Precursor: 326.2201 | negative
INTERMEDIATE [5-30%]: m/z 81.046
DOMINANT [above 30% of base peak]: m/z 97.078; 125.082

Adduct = [M+HCOO]-
Candidate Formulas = C14H27N5O (+1.2 ppm), C11H28FN5O2 (-2.9 ppm)
Formula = C14H27N5O
Smiles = CC(C(=O)NC(C)C(C)(C)C)n1nnnc1C(C)(C)C
Name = 2-(5-tert-butyl-1H-1,2,3,4-tetrazol-1-yl)-N-(3,3-dimethylbutan-2-yl)propanamide
Instrument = Bruker timsTOF Pro 2
Collision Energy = 60 eV
Ccs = 177.1
